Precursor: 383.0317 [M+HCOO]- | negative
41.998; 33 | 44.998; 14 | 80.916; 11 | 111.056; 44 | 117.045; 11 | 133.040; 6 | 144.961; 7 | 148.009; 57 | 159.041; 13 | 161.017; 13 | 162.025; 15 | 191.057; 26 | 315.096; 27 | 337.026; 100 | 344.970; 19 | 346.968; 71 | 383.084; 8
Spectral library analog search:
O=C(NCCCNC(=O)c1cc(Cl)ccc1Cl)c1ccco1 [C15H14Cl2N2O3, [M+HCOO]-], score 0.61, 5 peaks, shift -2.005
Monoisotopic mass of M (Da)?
338.0337
Which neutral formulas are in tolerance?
C15H9F3N2O2S (-0.6 ppm), C14H12Cl2N4O2 (-0.7 ppm), C10H12F5O5P (-2.2 ppm), C14H8F2N2O6 (-4.6 ppm); 66 CHNOPSFCl formulas within 5 ppm
Which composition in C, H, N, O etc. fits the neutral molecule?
C14H12Cl2N4O2
Proposed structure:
O=C(NCCNC(=O)c1ccc(Cl)cc1Cl)c1cnccn1
MS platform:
Orbitrap ID-X
Energy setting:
stepped or merged NCE 20/30/60
